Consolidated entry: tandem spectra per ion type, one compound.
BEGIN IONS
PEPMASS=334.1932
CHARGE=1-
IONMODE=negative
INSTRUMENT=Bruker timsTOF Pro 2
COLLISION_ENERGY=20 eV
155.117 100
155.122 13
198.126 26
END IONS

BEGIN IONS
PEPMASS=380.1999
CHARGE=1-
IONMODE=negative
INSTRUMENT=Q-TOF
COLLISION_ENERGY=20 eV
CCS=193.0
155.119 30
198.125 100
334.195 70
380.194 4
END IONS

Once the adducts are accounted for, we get 335.2005 from 334.1932 as [M-H]-, 335.2017 from 380.1999 as [M+HCOO]-.
Question: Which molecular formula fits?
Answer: C18H26FN3O2
Question: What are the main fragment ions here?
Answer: from the [M+HCOO]- precursor, 334.195 C18H25FN3O2-, 198.125 C9H16N3O2-, 155.119 C8H15N2O-
Question: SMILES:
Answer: CC(Cc1ccccc1F)NC(=O)NCCNC(=O)C1CCCC1
